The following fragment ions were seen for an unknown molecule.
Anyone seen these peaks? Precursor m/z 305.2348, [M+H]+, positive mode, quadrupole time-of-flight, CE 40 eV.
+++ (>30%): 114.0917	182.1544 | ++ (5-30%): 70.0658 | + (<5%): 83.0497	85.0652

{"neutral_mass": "304.2263", "precursor_ion": "C17H29N4O+", "fragments": "182.1544 C11H20NO+, 114.0917 C6H12NO+, 70.0658 C4H8N+", "formula": "C17H28N4O", "rdbe": "6", "groups": "tertiary amine", "smiles": "Cn1c(CN(CC2CCCO2)C2CCCC2)nnc1C1CC1"}
